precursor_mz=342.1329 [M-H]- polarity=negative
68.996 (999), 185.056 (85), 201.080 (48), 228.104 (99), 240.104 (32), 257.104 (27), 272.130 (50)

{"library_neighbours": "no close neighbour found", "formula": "C17H20F3NO3", "fragments": "272.130 C16H18NO3-, 201.080 C12H11NO2-, 68.996 CF3-", "smiles": "COCC(C)(NC(=O)Cc1coc2cc(C)c(C)cc12)C(F)(F)F", "instrument": "Bruker timsTOF Pro 2", "collision_energy": "40 eV", "ccs": "178.8"}
